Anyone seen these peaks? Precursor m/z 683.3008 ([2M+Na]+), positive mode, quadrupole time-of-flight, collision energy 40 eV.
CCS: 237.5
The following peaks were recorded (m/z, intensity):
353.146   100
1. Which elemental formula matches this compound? C16H21F3N2O2
2. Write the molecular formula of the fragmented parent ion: C32H42F6N4NaO4+
